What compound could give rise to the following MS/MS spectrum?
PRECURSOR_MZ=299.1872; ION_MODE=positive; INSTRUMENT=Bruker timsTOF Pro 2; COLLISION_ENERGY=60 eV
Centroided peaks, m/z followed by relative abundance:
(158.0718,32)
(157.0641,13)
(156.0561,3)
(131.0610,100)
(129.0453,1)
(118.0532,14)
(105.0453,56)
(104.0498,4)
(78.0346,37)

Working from [M+H]+: M = 299.1872 - 1.0073 = 298.1799 Da.
For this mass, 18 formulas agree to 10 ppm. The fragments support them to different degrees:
C17H22N4O +1.9 ppm, 100%
C14H23FN4O2 -1.9 ppm, 42%
C10H19FN10 +7.1 ppm, 86%
C17H22N4O (+1.9 ppm, RDBE 9) gives the best fit to the product ions.
What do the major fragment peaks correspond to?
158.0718 C9H8N3+, loss of C8H15NO
131.0610 C8H7N2+, loss of C9H16N2O
118.0532 C7H6N2+, loss of C10H17N2O
105.0453 C6H5N2+, loss of C11H18N2O
78.0346 C5H4N+, loss of C12H19N3O
Matched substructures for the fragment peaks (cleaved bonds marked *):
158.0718 *Cc1ccnn1-c1ccccn1
78.0346 *c1ccccn1
Name: 2-cyclopropyl-N-{[1-(pyridin-2-yl)-1H-pyrazol-5-yl]methyl}oxan-4-amine; Formula: C17H22N4O; SMILES: c1ccc(-n2nccc2CNC2CCOC(C3CC3)C2)nc1
